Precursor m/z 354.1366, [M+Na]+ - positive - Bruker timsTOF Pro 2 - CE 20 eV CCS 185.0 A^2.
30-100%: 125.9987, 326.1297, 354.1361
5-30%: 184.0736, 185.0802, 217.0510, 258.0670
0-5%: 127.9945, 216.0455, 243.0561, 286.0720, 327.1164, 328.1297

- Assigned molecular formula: C16H21N5OS
- Assigned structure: CNC(=O)C(Cc1ccccc1)Sc1nnnn1C1CCCC1
